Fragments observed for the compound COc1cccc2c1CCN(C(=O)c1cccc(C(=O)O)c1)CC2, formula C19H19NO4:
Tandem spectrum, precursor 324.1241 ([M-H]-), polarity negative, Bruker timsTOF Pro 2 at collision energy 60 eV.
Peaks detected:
intense (> 30 %):
131.0499 [C9H7O-]
moderate (5–30 %):
129.0720 [C10H9-]; 130.0429 [C9H6O-]; 133.0670 [C9H9O-]; 143.0508 [C10H7O-]
faint (≤ 5 %):
117.0707 [C9H9-]; 145.0661 [C10H9O-]; 147.0822 [C10H11O-]; 158.0600 [C10H8NO-]
Ion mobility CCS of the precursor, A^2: 177.4
